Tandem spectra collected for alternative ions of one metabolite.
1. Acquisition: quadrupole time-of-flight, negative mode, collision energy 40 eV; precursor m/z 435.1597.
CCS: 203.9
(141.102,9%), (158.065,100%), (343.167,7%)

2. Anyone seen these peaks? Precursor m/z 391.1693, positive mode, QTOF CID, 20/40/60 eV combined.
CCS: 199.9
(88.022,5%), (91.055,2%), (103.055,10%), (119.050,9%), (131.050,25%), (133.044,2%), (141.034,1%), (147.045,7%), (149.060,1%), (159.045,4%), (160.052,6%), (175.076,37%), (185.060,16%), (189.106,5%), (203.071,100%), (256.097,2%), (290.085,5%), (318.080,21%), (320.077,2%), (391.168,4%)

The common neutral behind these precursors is 390.1615 from 435.1597 as [M+HCOO]-, 390.1620 from 391.1693 as [M+H]+.
Empirical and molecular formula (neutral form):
C20H26N2O4S
Main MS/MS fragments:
from the [M+HCOO]- precursor, 343.167 C19H23N2O4-; 158.065 C7H12NOS-; 141.102 C7H13N2O-
Elucidated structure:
CC(C)(C)NC(=O)C1CSCN1C(=O)C1CC1c1ccc2c(c1)OCCO2
